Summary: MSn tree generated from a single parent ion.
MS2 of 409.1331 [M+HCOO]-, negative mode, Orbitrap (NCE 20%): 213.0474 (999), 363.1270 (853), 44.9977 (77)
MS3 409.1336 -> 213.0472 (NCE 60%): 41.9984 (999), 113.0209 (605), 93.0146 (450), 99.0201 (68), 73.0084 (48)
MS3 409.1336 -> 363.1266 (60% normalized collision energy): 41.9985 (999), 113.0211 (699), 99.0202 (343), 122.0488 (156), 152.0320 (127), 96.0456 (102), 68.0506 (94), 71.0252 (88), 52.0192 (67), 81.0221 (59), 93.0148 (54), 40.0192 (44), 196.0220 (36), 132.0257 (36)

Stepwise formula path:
C18H19F2N4O5- -(CH2O2)-> C17H17F2N4O3-
{"formula": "C17H18F2N4O3", "smiles": "Cc1noc(C2CCCN(C(=O)CNC(=O)c3ccc(F)c(F)c3)C2)n1"}
